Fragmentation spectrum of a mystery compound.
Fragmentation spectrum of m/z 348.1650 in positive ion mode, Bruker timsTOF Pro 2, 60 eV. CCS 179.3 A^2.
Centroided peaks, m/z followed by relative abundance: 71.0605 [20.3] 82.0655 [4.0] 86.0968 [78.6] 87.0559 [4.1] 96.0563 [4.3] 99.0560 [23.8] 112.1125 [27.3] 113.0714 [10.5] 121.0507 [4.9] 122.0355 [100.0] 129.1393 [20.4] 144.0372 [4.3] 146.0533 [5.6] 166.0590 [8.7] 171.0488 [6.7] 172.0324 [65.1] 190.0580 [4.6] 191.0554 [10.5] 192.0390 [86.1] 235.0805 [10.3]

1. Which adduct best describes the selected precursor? [M+H]+
2. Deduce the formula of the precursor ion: C14H21F3N5O2+
3. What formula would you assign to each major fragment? 192.0390 C6H5F3N3O+; 191.0554 C8H7N4O2+; 129.1393 C7H17N2+; 122.0355 C5H4N3O+; 112.1125 C7H14N+; 99.0560 C4H7N2O+; 86.0968 C5H12N+; 71.0605 C3H7N2+
4. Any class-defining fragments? 86.0968 = leucine/isoleucine immonium
5. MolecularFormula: C14H20F3N5O2
6. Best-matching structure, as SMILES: FC(F)(F)Cn1ccc(NC(=O)N2CCNC(=O)C2CC(C)C)n1
